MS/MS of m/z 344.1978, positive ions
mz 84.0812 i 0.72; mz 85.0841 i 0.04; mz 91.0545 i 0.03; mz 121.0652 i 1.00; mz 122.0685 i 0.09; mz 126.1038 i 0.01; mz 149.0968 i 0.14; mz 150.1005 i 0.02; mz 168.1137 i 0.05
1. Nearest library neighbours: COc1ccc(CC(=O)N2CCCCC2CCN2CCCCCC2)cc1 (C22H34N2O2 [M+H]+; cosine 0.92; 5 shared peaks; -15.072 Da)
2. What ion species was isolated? [M+H]+
3. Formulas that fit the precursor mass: C19H25N3O3 (+2.7 ppm), C17H22FN7 (-4.5 ppm), C17H24F3N3O (+9.8 ppm); 40 CHNOPSFCl formulas within 10 ppm
4. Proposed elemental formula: C19H25N3O3
5. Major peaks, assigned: 168.1137 C8H14N3O+, 149.0968 C10H13O+, 121.0652 C8H9O+, 84.0812 C5H10N+
6. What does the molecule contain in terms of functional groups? amide; methoxy; benzene ring; piperidine
7. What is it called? 3-(4-methoxyphenyl)-2-methyl-1-[2-(5-methyl-1,2,4-oxadiazol-3-yl)piperidin-1-yl]propan-1-one
8. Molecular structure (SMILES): COc1ccc(CC(C)C(=O)N2CCCCC2c2noc(C)n2)cc1
9. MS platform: Bruker timsTOF Pro 2
10. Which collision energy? 40 eV
11. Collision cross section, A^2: 177.1
